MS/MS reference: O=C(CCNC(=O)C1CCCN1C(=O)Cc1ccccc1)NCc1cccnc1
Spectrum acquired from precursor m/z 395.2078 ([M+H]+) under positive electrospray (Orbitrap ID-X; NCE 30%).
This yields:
# m/z (Th)  Relative  Ion
70.0650  999  C4H8N+
84.0804  29  C5H10N+
109.0760  29  C6H9N2+
169.0972  21  C8H13N2O2+
180.1131  74  C9H14N3O+
188.1069  834  C12H14NO+
216.1020  158  C13H14NO2+
277.1661  126  C14H21N4O2+
